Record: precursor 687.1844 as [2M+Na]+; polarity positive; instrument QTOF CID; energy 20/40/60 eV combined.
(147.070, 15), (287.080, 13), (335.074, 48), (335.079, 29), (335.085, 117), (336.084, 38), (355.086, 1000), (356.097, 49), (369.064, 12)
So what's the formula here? C17H14F2N2O3. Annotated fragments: 355.086 C17H14F2N2NaO3+. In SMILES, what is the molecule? c1cccc2c(CC(=O)NCc3cccc(OC(F)F)c3)noc12.
